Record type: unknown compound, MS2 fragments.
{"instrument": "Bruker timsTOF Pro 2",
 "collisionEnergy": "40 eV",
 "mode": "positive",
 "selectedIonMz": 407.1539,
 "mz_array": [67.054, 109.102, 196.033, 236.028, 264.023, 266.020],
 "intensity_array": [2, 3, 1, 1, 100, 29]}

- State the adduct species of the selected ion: [M+H]+
- Computed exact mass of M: 406.1459
- Which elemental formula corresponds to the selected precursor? C21H25ClFN2O3+
- What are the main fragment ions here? 264.023 C13H8ClFNO2+, 109.102 C8H13+
- Label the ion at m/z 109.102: C8H13+
- What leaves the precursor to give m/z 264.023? C8H17NO
- Formula: C21H24ClFN2O3
- IHD? 10
- Functional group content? amide, alcohol, benzene ring, pyridine, aryl fluoride, aryl chloride
- What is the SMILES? O=C(NCC(O)C1CCCCC1)c1cn(C2CC2)c2cc(Cl)c(F)cc2c1=O
